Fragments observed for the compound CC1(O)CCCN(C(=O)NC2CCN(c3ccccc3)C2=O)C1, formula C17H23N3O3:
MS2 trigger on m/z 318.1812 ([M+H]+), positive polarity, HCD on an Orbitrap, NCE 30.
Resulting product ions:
98.096 100
106.065 14
116.107 53
142.086 26
159.080 8
160.076 8
177.102 33
203.082 71
